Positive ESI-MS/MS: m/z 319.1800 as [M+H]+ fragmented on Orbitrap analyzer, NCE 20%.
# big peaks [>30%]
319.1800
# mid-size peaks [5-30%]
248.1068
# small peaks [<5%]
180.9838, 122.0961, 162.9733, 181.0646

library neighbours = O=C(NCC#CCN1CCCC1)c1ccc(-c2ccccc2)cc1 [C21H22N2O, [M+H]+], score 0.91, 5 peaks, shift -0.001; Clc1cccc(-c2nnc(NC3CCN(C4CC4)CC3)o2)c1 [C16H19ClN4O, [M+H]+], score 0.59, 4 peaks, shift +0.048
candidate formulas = C13H26N4O3S (+0.5 ppm), C21H22N2O (-1.5 ppm), C13H24ClFN6 (-2.4 ppm), C15H27ClF4 (-3.2 ppm), C8H21F3N8O2 (-3.9 ppm); 10 CHNOPSFCl formulas within 5 ppm
formula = C21H22N2O
smiles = CCc1nc2ccccc2c(C(=O)Nc2c(C)cccc2C)c1C
